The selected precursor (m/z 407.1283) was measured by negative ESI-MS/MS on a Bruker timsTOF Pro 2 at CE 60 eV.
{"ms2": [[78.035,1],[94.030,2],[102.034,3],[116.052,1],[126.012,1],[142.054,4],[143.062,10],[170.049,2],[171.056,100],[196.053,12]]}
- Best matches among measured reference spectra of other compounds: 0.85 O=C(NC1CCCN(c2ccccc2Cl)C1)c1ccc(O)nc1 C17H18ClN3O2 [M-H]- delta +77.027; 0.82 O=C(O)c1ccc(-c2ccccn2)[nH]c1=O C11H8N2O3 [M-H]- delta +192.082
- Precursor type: [M-H]-
- Formula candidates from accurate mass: C22H21ClN4O2 (+0.7 ppm), C14H25ClF4N4OS (-4.4 ppm), C14H18FN10O2P (+4.9 ppm), C15H26ClFN6S2 (+5.6 ppm), C17H27Cl2FN4S (+9.4 ppm); 185 CHNOPSFCl formulas within 10 ppm
- Which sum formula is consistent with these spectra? C22H21ClN4O2
- What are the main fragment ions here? 171.056 C10H7N2O-; 143.062 C9H7N2-; 142.054 C9H6N2-; 102.034 C7H4N-
- Functional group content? amide; aniline nitrogen; benzene ring; pyridine; piperidine; aryl chloride
- Inferred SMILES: O=C(NC1CCCN(c2ccccc2Cl)C1)c1ccc(-c2ccncc2)[nH]c1=O
